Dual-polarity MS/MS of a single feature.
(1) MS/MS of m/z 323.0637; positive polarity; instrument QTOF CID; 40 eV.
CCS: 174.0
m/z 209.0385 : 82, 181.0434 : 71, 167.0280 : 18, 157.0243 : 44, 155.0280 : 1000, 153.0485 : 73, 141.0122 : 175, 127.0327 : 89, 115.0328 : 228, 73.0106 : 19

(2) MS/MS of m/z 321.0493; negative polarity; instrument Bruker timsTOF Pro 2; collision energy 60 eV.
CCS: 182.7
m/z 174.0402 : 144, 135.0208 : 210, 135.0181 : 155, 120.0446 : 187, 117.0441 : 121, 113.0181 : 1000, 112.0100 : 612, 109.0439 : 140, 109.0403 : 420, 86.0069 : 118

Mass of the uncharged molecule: 322.0564 from 323.0637 as [M+H]+, 322.0566 from 321.0493 as [M-H]-.
{"formula": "C13H14N4O2S2", "fragments": "from the [M-H]- precursor, 113.0181 C4H5N2S-, 112.0100 C4H4N2S-, 109.0403 C5H5N2O-, 86.0069 C3H4NS-", "smiles": "O=C(Nc1ncc(C)s1)C1CC1C(=O)Nc1ncc(C)s1", "name": "(1R,2R)-N1,N2-bis(5-methyl-1,3-thiazol-2-yl)cyclopropane-1,2-dicarboxamide"}
